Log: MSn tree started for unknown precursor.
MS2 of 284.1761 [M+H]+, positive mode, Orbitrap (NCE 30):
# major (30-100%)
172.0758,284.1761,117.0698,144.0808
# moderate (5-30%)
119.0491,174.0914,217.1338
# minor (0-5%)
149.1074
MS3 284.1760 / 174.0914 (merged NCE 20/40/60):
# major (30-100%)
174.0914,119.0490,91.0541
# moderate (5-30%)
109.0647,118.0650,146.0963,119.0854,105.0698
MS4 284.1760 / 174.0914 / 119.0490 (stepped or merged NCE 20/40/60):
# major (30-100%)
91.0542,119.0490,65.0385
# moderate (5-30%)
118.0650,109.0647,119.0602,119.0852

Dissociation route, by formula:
C17H22N3O+, minus C6H10N2 gives C11H12NO+, minus C3H5N gives C8H7O+
1. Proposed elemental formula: C17H21N3O
2. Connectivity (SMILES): Cc1ccc(-c2nc(CN3CC4CNCC4C3)co2)cc1
